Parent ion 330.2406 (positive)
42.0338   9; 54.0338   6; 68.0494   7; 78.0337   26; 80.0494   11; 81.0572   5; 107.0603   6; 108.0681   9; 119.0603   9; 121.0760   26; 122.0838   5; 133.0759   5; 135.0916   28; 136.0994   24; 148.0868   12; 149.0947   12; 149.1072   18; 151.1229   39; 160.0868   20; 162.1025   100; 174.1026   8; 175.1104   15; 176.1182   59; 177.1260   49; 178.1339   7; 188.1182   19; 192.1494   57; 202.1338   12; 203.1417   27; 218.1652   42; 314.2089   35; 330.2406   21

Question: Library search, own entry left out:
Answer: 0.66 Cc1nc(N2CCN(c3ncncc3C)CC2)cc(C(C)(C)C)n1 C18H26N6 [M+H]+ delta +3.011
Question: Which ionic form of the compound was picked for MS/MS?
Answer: [M+H]+
Question: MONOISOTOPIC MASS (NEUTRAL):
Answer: 329.2328
Question: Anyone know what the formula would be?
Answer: C17H27N7
Question: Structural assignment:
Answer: Cc1nc(N2CCN(CCn3nccn3)CC2)cc(C(C)(C)C)n1
Question: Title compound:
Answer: 4-tert-butyl-2-methyl-6-{4-[2-(2H-1,2,3-triazol-2-yl)ethyl]piperazin-1-yl}pyrimidine
Question: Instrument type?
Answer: Orbitrap ID-X, MSn scans merged into one pseudo-MS2
Question: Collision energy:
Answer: merged NCE 20/40/60
